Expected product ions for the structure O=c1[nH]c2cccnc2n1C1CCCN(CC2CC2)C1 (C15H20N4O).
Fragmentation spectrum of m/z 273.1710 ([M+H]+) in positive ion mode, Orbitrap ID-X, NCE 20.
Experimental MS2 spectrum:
+++ 30-100%: 273.171 [C15H21N4O+]
++ 5-30%: 138.128 [C9H16N+]
+ 0-5%: 190.097 [C10H12N3O+]	219.124 [C11H15N4O+]
